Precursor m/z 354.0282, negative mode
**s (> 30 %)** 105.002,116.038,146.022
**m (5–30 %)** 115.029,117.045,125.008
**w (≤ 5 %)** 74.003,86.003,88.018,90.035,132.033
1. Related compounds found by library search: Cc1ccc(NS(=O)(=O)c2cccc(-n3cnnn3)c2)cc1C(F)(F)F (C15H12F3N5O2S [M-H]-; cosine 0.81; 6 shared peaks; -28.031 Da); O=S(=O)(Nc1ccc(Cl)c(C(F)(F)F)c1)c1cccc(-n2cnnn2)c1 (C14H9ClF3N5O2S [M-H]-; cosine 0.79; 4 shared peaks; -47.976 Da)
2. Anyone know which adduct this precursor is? [M-H]-
3. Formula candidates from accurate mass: C13H8F3N5O2S (+1.1 ppm), C11H11ClN7O3P (+1.5 ppm), C12H13ClF3N3O2S (-4.0 ppm), C20H12Cl2FN (+6.7 ppm); 130 CHNOPSFCl formulas within 10 ppm
4. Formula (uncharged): C13H8F3N5O2S
5. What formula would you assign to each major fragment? 146.022 C6H3F3N-
6. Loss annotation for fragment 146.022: C7H4N4O2S
7. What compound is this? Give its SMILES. c1(F)c(NS(=O)(=O)c2cccc(-n3cnnn3)c2)ccc(F)c1F
8. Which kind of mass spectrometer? Bruker timsTOF Pro 2
9. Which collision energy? 60 eV
10. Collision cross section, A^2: 179.9
